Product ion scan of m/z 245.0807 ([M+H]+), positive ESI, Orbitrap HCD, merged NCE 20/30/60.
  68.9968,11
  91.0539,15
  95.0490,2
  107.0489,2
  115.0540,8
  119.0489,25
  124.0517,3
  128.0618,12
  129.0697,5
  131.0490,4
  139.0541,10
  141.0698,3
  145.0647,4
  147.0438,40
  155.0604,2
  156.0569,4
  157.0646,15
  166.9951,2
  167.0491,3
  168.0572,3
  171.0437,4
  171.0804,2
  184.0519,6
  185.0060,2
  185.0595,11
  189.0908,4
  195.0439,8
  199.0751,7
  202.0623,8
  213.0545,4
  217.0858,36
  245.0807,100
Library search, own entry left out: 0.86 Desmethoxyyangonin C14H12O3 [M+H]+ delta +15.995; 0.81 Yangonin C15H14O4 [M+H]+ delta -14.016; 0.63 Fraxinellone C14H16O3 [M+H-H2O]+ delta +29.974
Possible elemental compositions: C12H14F2OS (+0.3 ppm), C14H12O4 (-0.6 ppm), C9H15F3O2S (-4.4 ppm); 11 CHNOPSFCl formulas within 5 ppm
Formula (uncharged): C14H12O4
Structurally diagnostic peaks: 91.0539 = benzyl/tropylium
Predicted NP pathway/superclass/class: Shikimates and Phenylpropanoids; Styrylpyrones
Top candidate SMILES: COc1cc(C=Cc2ccc(O)cc2)oc(=O)c1
Proper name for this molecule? 6-[2-(4-Hydroxyphenyl)ethenyl]-4-methoxypyran-2-one
Taxonomic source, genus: Alpinia
